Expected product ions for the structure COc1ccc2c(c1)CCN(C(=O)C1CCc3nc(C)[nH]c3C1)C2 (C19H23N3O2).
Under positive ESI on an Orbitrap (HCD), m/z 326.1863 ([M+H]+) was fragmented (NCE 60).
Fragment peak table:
peak 55.018 I=0.03
peak 67.054 I=0.20
peak 94.065 I=0.69
peak 95.049 I=0.03
peak 109.076 I=0.07
peak 118.065 I=0.05
peak 132.081 I=0.03
peak 133.076 I=0.11
peak 135.081 I=0.14
peak 135.092 I=1.00
peak 147.081 I=0.03
peak 162.092 I=0.04
peak 163.087 I=0.19
peak 164.107 I=0.20
peak 190.087 I=0.02
peak 218.118 I=0.03
